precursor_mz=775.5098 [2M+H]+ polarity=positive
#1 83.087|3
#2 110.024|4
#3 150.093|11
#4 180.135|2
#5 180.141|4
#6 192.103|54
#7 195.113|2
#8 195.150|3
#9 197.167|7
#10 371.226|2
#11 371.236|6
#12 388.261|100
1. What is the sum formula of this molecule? C22H33N3O3
2. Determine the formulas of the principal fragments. 388.261 C22H34N3O3+, 192.103 C11H14NO2+, 150.093 C9H12NO+
3. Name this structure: 2-[2-(3-cyclohexyl-5-methyl-1,2-oxazole-4-carbonyl)-decahydroisoquinolin-6-yl]acetamide
4. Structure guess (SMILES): Cc1onc(C2CCCCC2)c1C(=O)N1CCC2CC(CC(N)=O)CCC2C1
5. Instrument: Bruker timsTOF Pro 2
6. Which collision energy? 60 eV
7. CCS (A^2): 278.3
